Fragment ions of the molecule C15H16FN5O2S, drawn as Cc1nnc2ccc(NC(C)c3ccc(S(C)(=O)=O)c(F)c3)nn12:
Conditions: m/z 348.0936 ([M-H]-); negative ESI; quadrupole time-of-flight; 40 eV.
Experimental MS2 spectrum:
> 30 % | 133.052 [C6H5N4-], 173.008 [C7H6FO2S-], 254.085 [C13H9FN5-]
5–30 % | 89.040, 106.042, 132.044, 153.002 [C7H5O2S-], 270.080
